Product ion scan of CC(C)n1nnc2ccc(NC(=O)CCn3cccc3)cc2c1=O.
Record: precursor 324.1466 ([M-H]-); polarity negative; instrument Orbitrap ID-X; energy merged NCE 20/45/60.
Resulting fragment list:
ions = [(66.0343, 643, "C4H4N-"), (103.0296, 24), (159.0192, 321), (209.0710, 60), (211.0868, 119), (229.0972, 22), (324.1467, 1000, "C17H18N5O2-")]
